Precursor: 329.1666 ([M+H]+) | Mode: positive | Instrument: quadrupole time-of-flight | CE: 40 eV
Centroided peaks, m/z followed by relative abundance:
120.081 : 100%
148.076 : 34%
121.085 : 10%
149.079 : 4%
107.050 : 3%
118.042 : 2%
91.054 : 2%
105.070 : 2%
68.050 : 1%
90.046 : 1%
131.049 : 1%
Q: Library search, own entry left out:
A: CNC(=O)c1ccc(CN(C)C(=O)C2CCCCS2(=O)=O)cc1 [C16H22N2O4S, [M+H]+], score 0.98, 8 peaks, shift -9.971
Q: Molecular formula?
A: C19H21FN2O2
Q: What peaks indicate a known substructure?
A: 91.054 = benzyl/tropylium
Q: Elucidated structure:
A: CNC(=O)c1ccc(CN2CCC(Oc3ccc(F)cc3)C2)cc1
